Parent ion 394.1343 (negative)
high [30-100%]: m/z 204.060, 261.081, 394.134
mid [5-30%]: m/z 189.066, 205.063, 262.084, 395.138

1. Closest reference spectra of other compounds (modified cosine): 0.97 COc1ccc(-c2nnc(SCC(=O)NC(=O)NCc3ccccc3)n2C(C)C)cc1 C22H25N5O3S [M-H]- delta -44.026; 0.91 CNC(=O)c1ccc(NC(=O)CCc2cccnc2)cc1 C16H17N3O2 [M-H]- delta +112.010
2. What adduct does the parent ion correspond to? [M-H]-
3. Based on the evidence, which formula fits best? C20H21N5O2S
4. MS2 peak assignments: 261.081 C12H13N4OS-, 204.060 C10H10N3S-, 189.066 C10H9N2O2-
5. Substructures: amide; imide; urea; thioether; benzene ring
6. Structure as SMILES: CCn1c(SCC(=O)NC(=O)NCc2ccccc2)nnc1-c1ccccc1
7. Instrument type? Bruker timsTOF Pro 2
8. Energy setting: 20 eV
9. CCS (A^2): 194.6
